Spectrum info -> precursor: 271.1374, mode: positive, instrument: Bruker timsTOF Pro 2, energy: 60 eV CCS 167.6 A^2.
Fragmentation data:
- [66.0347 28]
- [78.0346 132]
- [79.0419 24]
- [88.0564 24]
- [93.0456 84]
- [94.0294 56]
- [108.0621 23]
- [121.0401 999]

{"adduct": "[M+H]+", "formula": "C12H16F2N4O", "smiles": "O=C(Nc1cccnc1)N1CCN(CC(F)F)CC1"}
